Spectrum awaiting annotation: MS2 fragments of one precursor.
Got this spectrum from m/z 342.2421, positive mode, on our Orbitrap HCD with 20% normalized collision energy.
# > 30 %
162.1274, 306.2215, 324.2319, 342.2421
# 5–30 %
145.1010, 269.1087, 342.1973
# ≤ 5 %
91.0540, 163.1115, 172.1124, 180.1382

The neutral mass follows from [M+H]+ as 342.2421 - 1.0073 = 341.2348 Da.
Searched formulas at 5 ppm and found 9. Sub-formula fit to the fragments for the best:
C22H31NO2 -1.9 ppm, 63%
C13H33FN5O2P -2.2 ppm, 50%
C15H28FN7O +2.6 ppm, 44%
C15H31N7S -3.9 ppm, 40%
Scoring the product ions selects C22H31NO2 (mass error -1.9 ppm, RDBE 8).
What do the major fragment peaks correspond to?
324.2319 C22H30NO+, loss of water (H2O)
306.2215 C22H28N+, loss of two waters (H4O2)
180.1382 C11H18NO+, loss of C11H14O
162.1274 C11H16N+, loss of C11H16O2
145.1010 C11H13+, loss of C11H19NO2
Fragment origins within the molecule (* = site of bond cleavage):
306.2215 *C(c1ccccc1)C(CCC)NC(CCC)C(*)c1ccccc1
Best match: CCCC(NC(CCC)C(O)c1ccccc1)C(O)c1ccccc1 [C22H31NO2]
